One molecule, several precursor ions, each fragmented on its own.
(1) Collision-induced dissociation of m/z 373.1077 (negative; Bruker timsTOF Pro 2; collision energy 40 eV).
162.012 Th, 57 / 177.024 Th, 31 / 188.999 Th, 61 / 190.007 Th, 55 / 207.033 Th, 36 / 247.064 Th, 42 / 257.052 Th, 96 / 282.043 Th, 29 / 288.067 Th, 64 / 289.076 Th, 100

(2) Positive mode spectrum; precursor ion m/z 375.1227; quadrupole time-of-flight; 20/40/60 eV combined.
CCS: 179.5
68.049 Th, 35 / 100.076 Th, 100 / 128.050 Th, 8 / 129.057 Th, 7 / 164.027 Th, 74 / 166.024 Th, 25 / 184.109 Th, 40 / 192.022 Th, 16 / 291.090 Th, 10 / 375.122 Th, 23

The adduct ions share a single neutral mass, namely 374.1150 from 373.1077 as [M-H]-; 374.1154 from 375.1227 as [M+H]+.
1. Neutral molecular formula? C18H19ClN4O3
2. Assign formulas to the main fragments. from the [M-H]- precursor, 289.076 C15H14ClN2O2-; 247.064 C13H12ClN2O-; 207.033 C10H8ClN2O-; 190.007 C10H5ClNO-; 162.012 C9H5ClN-
3. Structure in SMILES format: C1C(OC)CC(c2nnc(C)o2)N1C(=O)Cc1c[nH]c2cc(Cl)ccc12
